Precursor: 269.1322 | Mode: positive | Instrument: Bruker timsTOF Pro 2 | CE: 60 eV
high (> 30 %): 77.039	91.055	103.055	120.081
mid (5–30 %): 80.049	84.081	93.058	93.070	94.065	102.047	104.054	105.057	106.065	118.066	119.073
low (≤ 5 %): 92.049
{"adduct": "[M+H]+", "formula": "C13H20N2O2S", "smiles": "Cc1cccc(NS(=O)(=O)N2CCCCC2)c1C"}
